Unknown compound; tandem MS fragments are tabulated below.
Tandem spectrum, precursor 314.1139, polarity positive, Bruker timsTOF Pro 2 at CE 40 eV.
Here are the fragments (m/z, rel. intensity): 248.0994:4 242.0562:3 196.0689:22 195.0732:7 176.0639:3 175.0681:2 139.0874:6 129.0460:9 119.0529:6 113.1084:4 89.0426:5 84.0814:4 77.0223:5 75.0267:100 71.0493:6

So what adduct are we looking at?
[M+H]+
Elemental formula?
C14H17F2N3OS
Compound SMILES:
c1ccc2c(NC(C)C(CO)SC)nc(C(F)F)nc2c1
